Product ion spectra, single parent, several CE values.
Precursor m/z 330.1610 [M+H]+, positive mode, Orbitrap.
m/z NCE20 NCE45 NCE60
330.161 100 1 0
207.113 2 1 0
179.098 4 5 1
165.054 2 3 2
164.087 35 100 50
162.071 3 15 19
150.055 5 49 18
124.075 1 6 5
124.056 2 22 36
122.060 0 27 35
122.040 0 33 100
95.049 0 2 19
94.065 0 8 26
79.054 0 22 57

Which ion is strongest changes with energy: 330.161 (C18H21FN3O2+) at the low end, 122.040 (C7H5FN+) at the high end.
Note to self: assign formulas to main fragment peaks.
164.087 C10H11FN+, 162.071 C10H9FN+, 150.055 C8H8NO2+, 124.056 C7H7FN+, 122.060 C7H8NO+, 122.040 C7H5FN+, 94.065 C6H8N+, 79.054 C6H7+
Formula:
C18H20FN3O2
SMILES:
CCc1cc(C(=O)NC2CCN(c3ccccc3F)C2)cc(=O)[nH]1
